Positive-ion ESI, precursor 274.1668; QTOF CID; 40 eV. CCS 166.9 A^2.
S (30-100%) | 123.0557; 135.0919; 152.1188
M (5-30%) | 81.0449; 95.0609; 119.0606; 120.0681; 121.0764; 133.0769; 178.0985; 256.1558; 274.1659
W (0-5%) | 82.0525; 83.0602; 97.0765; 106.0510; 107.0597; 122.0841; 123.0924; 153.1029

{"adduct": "[M+H]+", "formula": "C14H19N5O", "smiles": "CCc1cc(C(=O)NCC2CCc3nccn3C2)[nH]n1"}
